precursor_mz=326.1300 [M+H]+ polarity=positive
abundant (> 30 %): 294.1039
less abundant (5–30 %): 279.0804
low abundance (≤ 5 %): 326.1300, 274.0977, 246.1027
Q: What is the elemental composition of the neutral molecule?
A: C18H16FN3O2
Q: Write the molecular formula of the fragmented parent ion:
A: C18H17FN3O2+
Q: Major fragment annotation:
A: 294.1039 C17H13FN3O+
Q: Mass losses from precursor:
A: CH4O (methanol) to 294.1039
Q: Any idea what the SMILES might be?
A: COC(=O)c1cnc2nc(C)ccc2c1Nc1cc(F)ccc1C
Q: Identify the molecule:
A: methyl 4-[(5-fluoro-2-methylphenyl)amino]-7-methyl-1,8-naphthyridine-3-carboxylate
Q: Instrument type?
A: Orbitrap ID-X
Q: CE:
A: NCE 45
